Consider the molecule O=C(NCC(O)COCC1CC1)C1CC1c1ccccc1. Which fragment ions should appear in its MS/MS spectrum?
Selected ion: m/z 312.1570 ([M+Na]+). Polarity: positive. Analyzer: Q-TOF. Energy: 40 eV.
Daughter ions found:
79.0544 (18), 81.0691 (8), 97.0646 (5), 98.0605 (7), 111.0811 (24), 152.1072 (13), 184.1338 (100), 202.0665 (4)
CCS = 182.7
